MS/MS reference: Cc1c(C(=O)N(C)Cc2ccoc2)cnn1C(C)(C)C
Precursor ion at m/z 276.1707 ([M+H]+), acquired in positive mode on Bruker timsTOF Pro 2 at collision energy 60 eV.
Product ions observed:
81.0339 90
82.0287 7
84.0811 5
109.0400 100
122.0708 3
